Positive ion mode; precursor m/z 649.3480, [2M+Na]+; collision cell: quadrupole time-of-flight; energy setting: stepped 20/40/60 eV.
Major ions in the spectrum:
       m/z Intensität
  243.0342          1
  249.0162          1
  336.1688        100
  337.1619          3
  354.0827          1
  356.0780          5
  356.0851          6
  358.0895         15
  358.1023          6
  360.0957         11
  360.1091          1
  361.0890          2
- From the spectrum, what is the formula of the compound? C18H23N3O2
- Annotated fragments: 336.1688 C18H23N3NaO2+
- Note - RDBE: 9
